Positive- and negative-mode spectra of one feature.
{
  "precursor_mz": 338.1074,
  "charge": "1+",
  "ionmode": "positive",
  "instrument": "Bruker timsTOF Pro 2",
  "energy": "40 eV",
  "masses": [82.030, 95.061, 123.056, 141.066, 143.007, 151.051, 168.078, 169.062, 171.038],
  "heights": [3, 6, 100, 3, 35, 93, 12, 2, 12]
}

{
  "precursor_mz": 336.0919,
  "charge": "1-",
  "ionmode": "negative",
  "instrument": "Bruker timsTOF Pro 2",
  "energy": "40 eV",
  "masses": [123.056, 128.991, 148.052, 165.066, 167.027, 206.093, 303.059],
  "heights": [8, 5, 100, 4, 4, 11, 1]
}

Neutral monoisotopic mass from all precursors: 337.1001 from 338.1074 as [M+H]+; 337.0992 from 336.0919 as [M-H]-.
- Elemental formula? C16H17ClFN3O2
- Main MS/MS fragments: from the [M+H]+ precursor, 171.038 C9H9ClF+, 168.078 C7H10N3O2+, 151.051 C7H7N2O2+
- Putative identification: N-[2-(3-chloro-2-fluorophenyl)propan-2-yl]-5,6-dimethyl-3-oxo-3,4-dihydropyrazine-2-carboxamide
- Which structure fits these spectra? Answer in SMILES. Cc1nc(C(=O)NC(C)(C)c2cccc(Cl)c2F)c(=O)[nH]c1C
